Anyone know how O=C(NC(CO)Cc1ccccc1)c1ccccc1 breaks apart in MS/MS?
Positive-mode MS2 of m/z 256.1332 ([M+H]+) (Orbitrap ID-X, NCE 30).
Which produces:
m/z 91.054 0.250 (C7H7+); 105.033 1.000 (C7H5O+); 117.070 0.338 (C9H9+); 122.060 0.028 (C7H8NO+); 134.096 0.065 (C9H12N+); 238.123 0.041 (C16H16NO+)
